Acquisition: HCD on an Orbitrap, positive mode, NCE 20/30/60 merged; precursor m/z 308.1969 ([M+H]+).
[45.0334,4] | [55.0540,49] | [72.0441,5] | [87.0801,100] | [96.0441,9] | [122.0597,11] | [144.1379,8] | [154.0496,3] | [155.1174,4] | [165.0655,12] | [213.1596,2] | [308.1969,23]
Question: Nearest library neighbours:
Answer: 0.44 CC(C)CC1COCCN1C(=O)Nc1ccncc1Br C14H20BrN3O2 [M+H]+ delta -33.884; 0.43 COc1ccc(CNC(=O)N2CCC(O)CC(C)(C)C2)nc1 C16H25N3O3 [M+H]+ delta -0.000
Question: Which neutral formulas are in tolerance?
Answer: C16H25N3O3 (+0.1 ppm), C14H27F2N3S (+0.8 ppm), C9H25N9OS (-2.1 ppm), C11H26ClN7O (+2.9 ppm), C13H26FN3O4 (-3.6 ppm); 6 CHNOPSFCl formulas within 5 ppm
Question: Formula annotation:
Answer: C16H25N3O3
Question: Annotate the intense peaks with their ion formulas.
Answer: 165.0655 C8H9N2O2+, 122.0597 C7H8NO+, 96.0441 C5H6NO+, 87.0801 C5H11O+, 55.0540 C4H7+
Question: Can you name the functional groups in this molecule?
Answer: amide; methoxy; piperidine
Question: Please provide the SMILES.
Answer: COCC(C)(C)C(=O)N1CCCC(c2noc(C3CC3)n2)C1
